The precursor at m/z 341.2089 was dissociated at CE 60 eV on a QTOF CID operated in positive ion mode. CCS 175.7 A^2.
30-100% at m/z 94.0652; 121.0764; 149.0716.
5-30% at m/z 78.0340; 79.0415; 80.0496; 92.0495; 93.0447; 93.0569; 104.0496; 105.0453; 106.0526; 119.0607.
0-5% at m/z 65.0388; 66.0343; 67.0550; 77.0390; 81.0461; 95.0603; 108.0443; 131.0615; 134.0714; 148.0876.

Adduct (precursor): [M+H]+
Which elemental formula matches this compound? C18H24N6O
Propose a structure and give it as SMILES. Cc1ccc(N2CCCN(C(=O)c3cnccc3N(C)C)CC2)nn1
